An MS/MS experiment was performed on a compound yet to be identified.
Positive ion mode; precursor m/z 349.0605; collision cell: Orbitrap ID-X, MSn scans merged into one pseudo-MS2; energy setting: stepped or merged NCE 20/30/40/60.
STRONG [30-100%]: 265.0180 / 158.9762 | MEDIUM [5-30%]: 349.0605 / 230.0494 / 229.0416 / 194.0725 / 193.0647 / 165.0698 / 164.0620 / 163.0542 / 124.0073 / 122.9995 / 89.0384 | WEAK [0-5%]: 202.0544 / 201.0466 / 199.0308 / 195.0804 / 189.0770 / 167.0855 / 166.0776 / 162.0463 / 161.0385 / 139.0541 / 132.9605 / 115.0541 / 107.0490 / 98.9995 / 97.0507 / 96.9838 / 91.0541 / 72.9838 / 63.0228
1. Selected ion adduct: [M+H]+
2. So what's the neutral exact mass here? 348.0545
3. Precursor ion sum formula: C16H15Cl2N4O+
4. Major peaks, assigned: 265.0180 C14H11Cl2O+; 229.0416 C14H10ClO+; 158.9762 C7H5Cl2+; 122.9995 C7H4Cl+; 89.0384 C7H5+
5. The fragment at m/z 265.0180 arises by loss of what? C2H4N4
6. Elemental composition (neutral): C16H14Cl2N4O
7. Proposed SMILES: C(Nc1ncn[nH]1)c1cccc(OCc2c(Cl)cccc2Cl)c1
8. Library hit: N-{3-[(2,6-dichlorobenzyl)oxy]benzyl}-4H-1,2,4-triazol-3-amine
